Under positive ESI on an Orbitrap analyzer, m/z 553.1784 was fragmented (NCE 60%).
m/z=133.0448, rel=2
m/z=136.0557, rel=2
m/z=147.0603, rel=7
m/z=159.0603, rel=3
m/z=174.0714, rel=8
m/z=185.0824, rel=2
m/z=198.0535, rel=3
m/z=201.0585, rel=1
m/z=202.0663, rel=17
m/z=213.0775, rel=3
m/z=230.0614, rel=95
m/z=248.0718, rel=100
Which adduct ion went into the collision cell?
[M+H]+
Exact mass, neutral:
552.1721
Neutral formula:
C30H22F2N6O3
Which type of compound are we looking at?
Anilides
Predicted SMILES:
Cc1ccc(C(=O)Nc2ccc(Oc3cc4cnn(C)c4cc3-c3cn[nH]c3)c(F)c2)c(=O)n1-c1ccc(F)cc1
What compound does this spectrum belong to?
Merestinib
